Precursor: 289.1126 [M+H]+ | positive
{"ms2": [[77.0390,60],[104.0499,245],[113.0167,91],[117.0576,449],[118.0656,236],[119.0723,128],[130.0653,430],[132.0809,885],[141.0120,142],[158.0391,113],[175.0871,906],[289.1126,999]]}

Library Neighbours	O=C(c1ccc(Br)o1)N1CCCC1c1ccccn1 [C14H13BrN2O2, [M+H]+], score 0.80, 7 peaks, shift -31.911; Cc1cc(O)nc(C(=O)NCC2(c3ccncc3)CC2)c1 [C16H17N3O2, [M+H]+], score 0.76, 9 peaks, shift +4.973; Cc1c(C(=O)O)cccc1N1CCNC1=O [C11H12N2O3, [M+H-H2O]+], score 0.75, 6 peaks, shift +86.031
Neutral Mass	288.1045
Candidate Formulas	C6H18ClFN8S (+1.9 ppm), C14H16N4OS (+2.9 ppm), C10H21FO6S (+3.6 ppm), C10H16N4O6 (-5.8 ppm), C15H17N2O2P (+8.9 ppm); 36 CHNOPSFCl formulas within 10 ppm
Formula	C14H16N4OS
Fragments	175.0871 C10H11N2O+; 132.0809 C9H10N+; 117.0576 C8H7N+
Smiles	Cc1nnc(CC(=O)NCC2(c3ccncc3)CC2)s1
Instrument	Bruker timsTOF Pro 2
Collision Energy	20/40/60 eV combined
Ccs	163.1
